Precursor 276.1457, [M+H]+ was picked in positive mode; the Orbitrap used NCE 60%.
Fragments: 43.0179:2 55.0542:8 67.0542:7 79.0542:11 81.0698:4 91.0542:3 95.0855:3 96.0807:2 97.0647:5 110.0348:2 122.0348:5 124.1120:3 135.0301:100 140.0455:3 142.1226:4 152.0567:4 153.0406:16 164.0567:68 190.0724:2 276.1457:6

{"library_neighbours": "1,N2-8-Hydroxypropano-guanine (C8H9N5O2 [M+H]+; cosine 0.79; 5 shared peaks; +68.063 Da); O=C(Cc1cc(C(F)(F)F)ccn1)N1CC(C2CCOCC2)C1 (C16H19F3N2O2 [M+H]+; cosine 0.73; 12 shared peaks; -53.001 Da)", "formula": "C13H17N5O2", "fragments": "164.0567 C6H6N5O+, 135.0301 C5H3N4O+, 79.0542 C6H7+, 67.0542 C5H7+, 55.0542 C4H7+", "groups": "pyrrolidine, pyrazole, pyrimidine", "smiles": "O=c1[nH]c(N2CCC3(CCCOC3)C2)nc2[nH]ncc12"}
